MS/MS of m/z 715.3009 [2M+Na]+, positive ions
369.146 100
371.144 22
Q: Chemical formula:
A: C18H23ClN4O
Q: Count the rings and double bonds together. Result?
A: 9
Q: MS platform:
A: Bruker timsTOF Pro 2
Q: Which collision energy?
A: 20 eV
Q: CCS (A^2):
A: 248.8
